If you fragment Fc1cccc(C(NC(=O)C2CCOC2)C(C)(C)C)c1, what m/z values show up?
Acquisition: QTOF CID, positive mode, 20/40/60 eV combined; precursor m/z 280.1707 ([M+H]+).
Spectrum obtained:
mass_to_charge: [71.0498, 77.0393, 83.0298, 99.0446, 103.0547, 109.0453, 116.0710, 123.0609, 165.1078, 280.1713]
relInt: [0.02, 0.12, 0.09, 0.24, 0.38, 0.91, 0.34, 1.00, 0.33, 0.15]
ann: ["C4H7O+", null, null, "C5H7O2+", null, "C7H6F+", "C5H10NO2+", null, "C11H14F+", "C16H23FNO2+"]
Ion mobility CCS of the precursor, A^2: 166.6
